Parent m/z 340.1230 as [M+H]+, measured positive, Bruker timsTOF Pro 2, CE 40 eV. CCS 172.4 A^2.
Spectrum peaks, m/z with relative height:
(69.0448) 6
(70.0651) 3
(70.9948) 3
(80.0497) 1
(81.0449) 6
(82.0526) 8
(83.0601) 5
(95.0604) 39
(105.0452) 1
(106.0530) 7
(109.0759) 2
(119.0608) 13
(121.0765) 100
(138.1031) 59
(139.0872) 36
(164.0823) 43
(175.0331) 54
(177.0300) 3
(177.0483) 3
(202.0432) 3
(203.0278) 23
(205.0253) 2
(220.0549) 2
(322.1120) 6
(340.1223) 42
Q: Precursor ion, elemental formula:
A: C17H18N5OS+
Q: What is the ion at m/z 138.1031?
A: C7H12N3+
Q: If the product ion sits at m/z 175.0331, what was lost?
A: C8H11N3O
Q: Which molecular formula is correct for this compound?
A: C17H17N5OS
Q: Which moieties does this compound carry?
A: amide, pyridine, imidazole, thiazole
Q: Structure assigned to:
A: N-{5H,6H,7H,8H-imidazo[1,2-a]pyridin-6-yl}-2-[2-(pyridin-3-yl)-1,3-thiazol-4-yl]acetamide
Q: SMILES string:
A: O=C(Cc1csc(-c2cccnc2)n1)NC1CCc2nccn2C1
